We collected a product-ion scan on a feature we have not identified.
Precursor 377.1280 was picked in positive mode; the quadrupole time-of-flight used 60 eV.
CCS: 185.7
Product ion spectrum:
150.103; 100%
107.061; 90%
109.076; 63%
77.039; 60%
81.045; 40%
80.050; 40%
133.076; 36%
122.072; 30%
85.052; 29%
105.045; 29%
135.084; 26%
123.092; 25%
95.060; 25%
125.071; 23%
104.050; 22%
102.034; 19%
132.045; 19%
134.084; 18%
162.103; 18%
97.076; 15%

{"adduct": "[M+H]+", "diagnostic_ions": "77.039 = phenyl", "formula": "C17H20N4O4S", "smiles": "c1nn(CC)cc1C1OCCC1NS(=O)(=O)Cc1noc2ccccc12", "name": "1-(1,2-benzoxazol-3-yl)-N-[(2R,3S)-2-(1-ethyl-1H-pyrazol-4-yl)oxolan-3-yl]methanesulfonamide"}
